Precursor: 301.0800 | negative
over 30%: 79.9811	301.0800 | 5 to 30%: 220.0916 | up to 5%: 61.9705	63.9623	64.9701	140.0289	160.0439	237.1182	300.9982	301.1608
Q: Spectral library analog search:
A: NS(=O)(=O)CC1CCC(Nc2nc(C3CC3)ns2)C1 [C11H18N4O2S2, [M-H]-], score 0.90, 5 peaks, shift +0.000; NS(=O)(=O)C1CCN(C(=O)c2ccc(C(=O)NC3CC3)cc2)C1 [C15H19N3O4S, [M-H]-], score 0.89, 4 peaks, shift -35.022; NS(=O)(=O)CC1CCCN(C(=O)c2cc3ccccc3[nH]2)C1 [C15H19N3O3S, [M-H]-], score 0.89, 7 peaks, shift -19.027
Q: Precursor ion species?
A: [M-H]-
Q: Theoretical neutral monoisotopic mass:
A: 302.0871
Q: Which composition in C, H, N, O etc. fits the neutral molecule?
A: C11H18N4O2S2
Q: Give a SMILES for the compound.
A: NS(=O)(=O)CC1CCCN(c2nc(C3CC3)ns2)C1
Q: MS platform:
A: Orbitrap ID-X
Q: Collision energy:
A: NCE 20
